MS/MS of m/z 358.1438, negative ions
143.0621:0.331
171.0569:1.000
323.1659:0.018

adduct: [M+Cl]-
formula: C18H21N5O
smiles: n1c(CCC(=O)N2CCCC(n3cccn3)C2)[nH]c2ccccc12
name: 3-(1H-1,3-benzodiazol-2-yl)-1-[3-(1H-pyrazol-1-yl)piperidin-1-yl]propan-1-one
instrument: Bruker timsTOF Pro 2
collision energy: 40 eV
ccs: 185.9
